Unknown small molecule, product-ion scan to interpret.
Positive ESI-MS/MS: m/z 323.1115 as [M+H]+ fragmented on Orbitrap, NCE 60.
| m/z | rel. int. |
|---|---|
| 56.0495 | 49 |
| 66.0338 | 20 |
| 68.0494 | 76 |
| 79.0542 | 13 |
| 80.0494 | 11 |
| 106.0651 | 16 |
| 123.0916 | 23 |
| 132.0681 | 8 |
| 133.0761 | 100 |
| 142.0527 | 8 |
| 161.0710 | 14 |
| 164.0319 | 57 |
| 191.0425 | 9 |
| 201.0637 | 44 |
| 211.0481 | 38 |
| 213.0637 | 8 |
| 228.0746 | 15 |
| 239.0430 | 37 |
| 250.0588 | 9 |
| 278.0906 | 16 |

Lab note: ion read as [M+H]+, so M = 323.1115 - 1.0073 = 322.1042 Da.
formula_candidates=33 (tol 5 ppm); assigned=C15H13F3N4O; error=+0.2 ppm; rdbe=10
Assign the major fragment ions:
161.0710 C9H9N2O+, loss of C6H5F3N2
142.0527 C9H6N2+, loss of C6H8F3N2O
133.0761 C8H9N2+, loss of C7H5F3N2O
132.0681 C8H8N2+, loss of C7H6F3N2O
123.0916 C7H11N2+, loss of C8H3F3N2O
80.0494 C5H6N+, loss of C10H8F3N3O
Substructures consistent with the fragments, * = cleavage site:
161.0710 *Cc1nc(C2CC2)[nH]c(=O)c1C*
80.0494 *c1ccc(*)nc1
These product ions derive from n1c(C2CC2)[nH]c(=O)c2c1CN(c1ccc(C(F)(F)F)cn1)C2, molecular formula C15H13F3N4O.
